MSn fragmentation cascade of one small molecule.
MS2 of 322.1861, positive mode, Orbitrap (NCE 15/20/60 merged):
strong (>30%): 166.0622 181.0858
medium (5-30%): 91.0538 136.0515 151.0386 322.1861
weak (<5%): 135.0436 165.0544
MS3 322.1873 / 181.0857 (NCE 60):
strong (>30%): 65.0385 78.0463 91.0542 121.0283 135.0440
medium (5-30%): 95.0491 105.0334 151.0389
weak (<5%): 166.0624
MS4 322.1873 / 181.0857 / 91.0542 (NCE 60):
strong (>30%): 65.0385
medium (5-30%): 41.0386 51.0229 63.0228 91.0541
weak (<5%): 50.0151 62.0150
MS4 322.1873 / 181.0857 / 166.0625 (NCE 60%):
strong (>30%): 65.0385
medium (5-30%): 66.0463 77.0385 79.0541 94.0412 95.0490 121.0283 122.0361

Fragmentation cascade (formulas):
C15H24N5O3+, minus C5H11N5 gives C10H13O3+, minus C3H6O3 gives C7H7+
C15H24N5O3+, minus C5H11N5 gives C10H13O3+, minus CH3 gives C9H10O3+
{"adduct": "[M+H]+", "formula": "C15H23N5O3", "smiles": "CCCCn1nnnc1NCc1ccc(OC)c(OC)c1OC"}
